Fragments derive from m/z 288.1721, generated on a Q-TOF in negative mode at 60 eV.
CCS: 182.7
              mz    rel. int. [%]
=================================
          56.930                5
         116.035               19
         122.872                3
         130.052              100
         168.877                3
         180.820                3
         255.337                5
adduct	[M-H]-
candidate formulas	C9H23N9S (-1.2 ppm), C16H23N3O2 (+1.2 ppm), C11H24ClN7 (+4.2 ppm); 9 CHNOPSFCl formulas within 10 ppm
formula	C16H23N3O2
fragments	130.052 C8H6N2-
rdbe	7
smiles	Cc1c(C(=O)NC(CO)CC(C)(C)C)ccc2cncn12
